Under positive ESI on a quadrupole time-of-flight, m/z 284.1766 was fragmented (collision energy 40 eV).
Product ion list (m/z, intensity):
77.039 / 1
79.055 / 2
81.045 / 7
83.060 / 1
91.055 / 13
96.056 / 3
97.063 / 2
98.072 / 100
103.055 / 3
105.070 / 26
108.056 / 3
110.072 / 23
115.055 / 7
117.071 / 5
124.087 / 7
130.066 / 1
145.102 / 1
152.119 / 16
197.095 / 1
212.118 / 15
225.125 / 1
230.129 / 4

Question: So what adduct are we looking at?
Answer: [M+H]+
Question: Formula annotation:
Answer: C17H21N3O
Question: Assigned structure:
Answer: N(C(=O)CCc1ccccc1)c1c(C)cnn1CC1CC1
